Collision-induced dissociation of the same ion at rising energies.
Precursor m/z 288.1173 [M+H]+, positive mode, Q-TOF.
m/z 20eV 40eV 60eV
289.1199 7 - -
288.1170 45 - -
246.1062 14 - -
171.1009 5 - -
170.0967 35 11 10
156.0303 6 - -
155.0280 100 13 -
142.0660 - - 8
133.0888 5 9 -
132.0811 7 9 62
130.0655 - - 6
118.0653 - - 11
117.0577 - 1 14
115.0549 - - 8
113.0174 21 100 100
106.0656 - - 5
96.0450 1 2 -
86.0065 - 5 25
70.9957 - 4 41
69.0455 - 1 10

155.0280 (C6H7N2OS+) dominates at low energy and 113.0174 (C4H5N2S+) at high energy.
Q: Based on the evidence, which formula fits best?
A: C15H17N3OS
Q: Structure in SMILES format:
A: CC(=O)Nc1nc(CN2CCCc3ccccc32)cs1
